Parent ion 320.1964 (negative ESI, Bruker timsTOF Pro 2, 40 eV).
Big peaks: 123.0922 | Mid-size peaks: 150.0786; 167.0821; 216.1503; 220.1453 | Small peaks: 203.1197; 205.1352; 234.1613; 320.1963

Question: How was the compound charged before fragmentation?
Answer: [M-H]-
Question: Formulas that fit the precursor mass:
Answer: C17H27N3O3 (-4.9 ppm), C12H27N5O5 (+7.7 ppm), C15H32ClN3S (+9.7 ppm); 15 CHNOPSFCl formulas within 10 ppm
Question: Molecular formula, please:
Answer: C17H27N3O3
Question: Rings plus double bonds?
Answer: 6
Question: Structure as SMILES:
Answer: CC1(C)CN(C(=O)c2cc(C(C)(C)C)n[nH]2)CC2(CCOC2)O1
